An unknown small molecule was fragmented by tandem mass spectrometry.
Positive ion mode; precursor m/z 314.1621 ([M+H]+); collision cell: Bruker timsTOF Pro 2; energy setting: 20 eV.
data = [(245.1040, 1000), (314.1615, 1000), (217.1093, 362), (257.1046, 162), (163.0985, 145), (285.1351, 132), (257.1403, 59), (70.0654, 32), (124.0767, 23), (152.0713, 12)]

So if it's [M+H]+, the molecule itself is 314.1621 - 1.0073 = 313.1548 Da.
formula_candidates=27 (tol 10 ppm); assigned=C16H19N5O2; error=+3.0 ppm; rdbe=10
The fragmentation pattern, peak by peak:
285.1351 C15H17N4O2+, loss of CH3N
257.1403 C14H17N4O+, loss of C2H3NO
257.1046 C13H13N4O2+, loss of C3H7N
245.1040 C12H13N4O2+, loss of C4H7N
217.1093 C11H13N4O+, loss of C5H7NO
163.0985 C8H11N4+, loss of C8H9NO2
70.0654 C4H8N+, loss of C12H12N4O2; pyrrolinium (proline/pyrrolidine immonium)
Each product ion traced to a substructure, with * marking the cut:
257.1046 *CC(CC(*)=O)C(=O)Nc1cnc2c(c1)c(C)nn2C
245.1040 *C(=O)CC(*)C(=O)Nc1cnc2c(c1)c(C)nn2C
163.0985 *Nc1cnc2c(c1)c(C)nn2C
70.0654 *CN(*)C1CC1
Answer: C16H19N5O2, Cc1nn(C)c2ncc(NC(=O)C3CC(=O)N(C4CC4)C3)cc12
